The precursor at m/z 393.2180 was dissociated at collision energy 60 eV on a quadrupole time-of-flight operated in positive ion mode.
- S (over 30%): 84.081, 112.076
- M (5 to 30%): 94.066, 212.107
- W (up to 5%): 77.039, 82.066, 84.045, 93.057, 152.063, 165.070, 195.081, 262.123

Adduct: [M+H]+
Formula: C24H28N2O3
Smiles: CC(C)C(=O)N1CCC(C(=O)Nc2cccc(-c3ccc4c(c3)CCO4)c2)CC1
